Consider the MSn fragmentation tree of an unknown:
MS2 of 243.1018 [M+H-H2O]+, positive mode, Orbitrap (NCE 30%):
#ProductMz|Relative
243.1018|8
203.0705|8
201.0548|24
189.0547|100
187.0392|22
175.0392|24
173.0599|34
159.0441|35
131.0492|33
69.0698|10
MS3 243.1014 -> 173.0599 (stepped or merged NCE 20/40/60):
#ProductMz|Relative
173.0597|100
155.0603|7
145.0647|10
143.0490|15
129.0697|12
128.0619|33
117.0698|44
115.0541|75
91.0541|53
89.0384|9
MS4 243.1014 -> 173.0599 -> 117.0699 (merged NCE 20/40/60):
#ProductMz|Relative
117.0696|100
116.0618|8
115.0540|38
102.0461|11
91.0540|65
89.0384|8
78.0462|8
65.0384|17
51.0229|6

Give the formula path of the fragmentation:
C15H15O3+ -(C4H6O)-> C11H9O2+ -(C2O2)-> C9H9+
FORMULA: C15H16O4
NP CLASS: Shikimates and Phenylpropanoids; Coumarins; Simple coumarins
SMILES: COc1ccc2ccc(=O)oc2c1CC=C(C)CO
NAME: Micromarin F
